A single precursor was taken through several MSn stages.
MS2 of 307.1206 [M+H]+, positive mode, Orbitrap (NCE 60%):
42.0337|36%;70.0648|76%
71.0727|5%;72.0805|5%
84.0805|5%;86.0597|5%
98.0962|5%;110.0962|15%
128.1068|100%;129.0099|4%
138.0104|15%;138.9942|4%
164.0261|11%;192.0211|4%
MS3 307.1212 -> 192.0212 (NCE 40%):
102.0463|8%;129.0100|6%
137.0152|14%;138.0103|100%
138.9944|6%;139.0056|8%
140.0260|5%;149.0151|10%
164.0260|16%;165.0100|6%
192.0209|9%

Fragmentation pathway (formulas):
C16H20ClN2O2+ -(C6H13NO)-> C10H7ClNO+
Identify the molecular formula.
C16H19ClN2O2
Structure, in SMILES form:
CC1CN(Cc2cc(-c3ccc(Cl)cc3)no2)C(C)CO1
